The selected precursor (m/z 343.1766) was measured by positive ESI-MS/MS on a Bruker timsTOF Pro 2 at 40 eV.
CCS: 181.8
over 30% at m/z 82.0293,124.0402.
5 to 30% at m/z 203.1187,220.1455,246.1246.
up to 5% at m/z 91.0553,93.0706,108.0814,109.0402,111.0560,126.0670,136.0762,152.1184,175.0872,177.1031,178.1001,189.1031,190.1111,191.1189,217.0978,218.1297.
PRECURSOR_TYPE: [M+H]+. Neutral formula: C18H22N4O3. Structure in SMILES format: Cc1noc(C)c1C(=O)N1CC2CCCC2(c2nnc(C3CC3)o2)C1.
